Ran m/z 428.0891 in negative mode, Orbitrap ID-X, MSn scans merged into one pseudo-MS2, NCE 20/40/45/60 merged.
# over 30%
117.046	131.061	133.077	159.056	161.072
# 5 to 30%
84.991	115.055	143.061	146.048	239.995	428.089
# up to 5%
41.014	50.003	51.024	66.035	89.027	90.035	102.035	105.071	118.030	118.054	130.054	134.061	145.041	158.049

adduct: [M-H]-
neutral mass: 429.0970
candidate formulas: C21H15ClF3N5 (-1.0 ppm), C18H18F3N3O4S (-1.5 ppm), C16H18ClF2N7OS (+3.2 ppm); 126 CHNOPSFCl formulas within 5 ppm
formula: C18H18F3N3O4S
fragments: 161.072 C9H9N2O-; 131.061 C8H7N2-; 117.046 C7H5N2-
smiles: C(Cn1nc(C)c(-c2ccco2)c1C)NS(=O)(=O)c1ccc(OC(F)(F)F)cc1
